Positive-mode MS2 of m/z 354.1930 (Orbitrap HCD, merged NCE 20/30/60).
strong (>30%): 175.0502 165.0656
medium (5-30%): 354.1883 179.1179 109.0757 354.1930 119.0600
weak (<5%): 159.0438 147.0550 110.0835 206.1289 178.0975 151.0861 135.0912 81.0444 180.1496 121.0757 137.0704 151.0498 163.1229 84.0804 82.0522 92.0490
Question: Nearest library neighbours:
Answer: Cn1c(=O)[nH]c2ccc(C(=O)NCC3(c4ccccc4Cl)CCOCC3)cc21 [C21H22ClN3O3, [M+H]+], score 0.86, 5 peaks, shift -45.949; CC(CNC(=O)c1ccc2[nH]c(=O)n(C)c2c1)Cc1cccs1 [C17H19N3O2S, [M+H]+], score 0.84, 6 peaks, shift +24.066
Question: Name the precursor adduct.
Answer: [M+H]+
Question: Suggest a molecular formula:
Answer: C19H23N5O2
Question: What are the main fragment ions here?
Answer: 175.0502 C9H7N2O2+; 147.0550 C8H7N2O+; 119.0600 C7H7N2+; 109.0757 C6H9N2+
Question: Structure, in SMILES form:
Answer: CCn1cc(C2CCN(C(=O)c3ccc4[nH]c(=O)n(C)c4c3)CC2)cn1
